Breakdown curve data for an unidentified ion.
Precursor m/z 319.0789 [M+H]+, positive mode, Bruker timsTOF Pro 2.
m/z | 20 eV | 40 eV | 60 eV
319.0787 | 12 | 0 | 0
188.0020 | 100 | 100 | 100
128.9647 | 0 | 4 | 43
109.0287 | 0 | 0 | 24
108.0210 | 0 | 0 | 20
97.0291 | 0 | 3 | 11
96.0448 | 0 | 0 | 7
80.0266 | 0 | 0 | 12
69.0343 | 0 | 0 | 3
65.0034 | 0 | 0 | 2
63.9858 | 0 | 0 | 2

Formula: C12H18N2O4S2
Smiles: CCC1CN(C(=O)c2cc(S(N)(=O)=O)oc2C)CCS1
Name: 4-(2-ethylthiomorpholine-4-carbonyl)-5-methylfuran-2-sulfonamide
